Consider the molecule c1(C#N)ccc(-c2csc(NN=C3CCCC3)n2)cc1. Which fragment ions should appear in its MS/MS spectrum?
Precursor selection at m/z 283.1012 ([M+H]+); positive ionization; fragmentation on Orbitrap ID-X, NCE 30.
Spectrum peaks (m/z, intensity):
67.0539 (2, C5H7+), 82.0648 (32, C5H8N+), 83.0726 (34, C5H9N+), 84.0804 (100, C5H10N+), 114.0369 (6), 159.0134 (7, C9H5NS+), 173.0168 (2, C9H5N2S+), 200.0275 (35, C10H6N3S+), 201.0353 (14, C10H7N3S+), 202.0432 (10, C10H8N3S+), 224.1183 (3), 237.1135 (2), 283.1013 (3, C15H15N4S+)
